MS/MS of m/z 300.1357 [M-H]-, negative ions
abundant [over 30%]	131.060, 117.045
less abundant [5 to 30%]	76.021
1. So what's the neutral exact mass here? 301.1426
2. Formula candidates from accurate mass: C16H19N3O3 (+1.1 ppm), C13H23ClF3NO (+3.2 ppm), C14H16FN7 (-7.1 ppm), C9H24N3O6P (+9.0 ppm); 30 CHNOPSFCl formulas within 10 ppm
3. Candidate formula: C16H19N3O3
4. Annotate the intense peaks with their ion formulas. 131.060 C8H7N2-, 117.045 C7H5N2-
5. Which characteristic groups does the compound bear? carboxylic acid; amide; nitrile; pyridine; piperidine
6. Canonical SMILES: C1CCN(C(=O)c2ccc(C#N)c(C)n2)CC1CCC(=O)O
7. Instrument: Bruker timsTOF Pro 2
8. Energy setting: 60 eV
9. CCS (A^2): 172.1
